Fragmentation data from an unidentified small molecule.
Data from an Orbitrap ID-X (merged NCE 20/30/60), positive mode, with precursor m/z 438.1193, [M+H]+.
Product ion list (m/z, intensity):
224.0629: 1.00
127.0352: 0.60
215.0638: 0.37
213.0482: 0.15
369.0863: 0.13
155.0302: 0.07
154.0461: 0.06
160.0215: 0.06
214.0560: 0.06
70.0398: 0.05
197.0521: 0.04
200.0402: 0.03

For [M+H]+ the neutral molecule weighs 438.1193 - 1.0073 = 437.1120.
Mass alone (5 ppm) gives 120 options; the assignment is C22H17F2N5OS, error -0.4 ppm, RDBE 16.
MS2 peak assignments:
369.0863 C20H15F2N2OS+, loss of C2H3N3
224.0629 C10H8F2N3O+, loss of C12H10N2S
215.0638 C12H11N2S+, loss of C10H7F2N3O
213.0482 C12H9N2S+, loss of C10H9F2N3O
160.0215 C9H6NS+, loss of C13H12F2N4O
155.0302 C8H5F2O+, loss of C14H13N5S
127.0352 C7H5F2+, loss of C15H13N5OS
Fragment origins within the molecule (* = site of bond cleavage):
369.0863 *CC(O)(c1cc(F)ccc1F)C(C)c1nc(-c2ccc(C#N)cc2)cs1
224.0629 *C(O)(Cn1cncn1)c1cc(F)ccc1F
215.0638 *C(C)c1nc(-c2ccc(C#N)cc2)cs1
213.0482 *C(C)c1nc(-c2ccc(C#N)cc2)cs1
Molecule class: Phenylpropanes
Result: Isavuconazole | C22H17F2N5OS | CC(c1nc(-c2ccc(C#N)cc2)cs1)C(O)(Cn1cncn1)c1cc(F)ccc1F
